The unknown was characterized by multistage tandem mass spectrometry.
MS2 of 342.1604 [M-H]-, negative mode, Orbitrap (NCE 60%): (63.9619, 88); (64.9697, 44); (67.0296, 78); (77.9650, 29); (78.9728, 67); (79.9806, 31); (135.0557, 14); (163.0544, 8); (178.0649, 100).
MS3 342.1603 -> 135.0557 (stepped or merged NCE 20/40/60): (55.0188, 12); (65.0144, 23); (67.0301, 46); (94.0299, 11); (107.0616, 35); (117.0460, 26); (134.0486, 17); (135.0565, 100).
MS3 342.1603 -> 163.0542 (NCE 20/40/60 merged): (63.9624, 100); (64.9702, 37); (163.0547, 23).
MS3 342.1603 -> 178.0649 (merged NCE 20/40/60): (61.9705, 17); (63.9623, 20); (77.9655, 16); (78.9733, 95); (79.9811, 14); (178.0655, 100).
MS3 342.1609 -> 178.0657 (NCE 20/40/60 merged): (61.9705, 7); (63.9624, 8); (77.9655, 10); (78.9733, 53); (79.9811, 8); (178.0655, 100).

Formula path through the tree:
C14H24N5O3S- -(C7H17N3O2S)-> C7H7N2O-
C14H24N5O3S- -(C9H13N3O)-> C5H11N2O2S-
C14H24N5O3S- -(C9H12N2O)-> C5H12N3O2S-
C14H24N5O3S- -(C9H12N2O)-> C5H12N3O2S-
1. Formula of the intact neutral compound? C14H25N5O3S
2. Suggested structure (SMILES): c1ccnn1CC1CC(O)C(NS(=O)(=O)N2CCN(C)CC2)C1
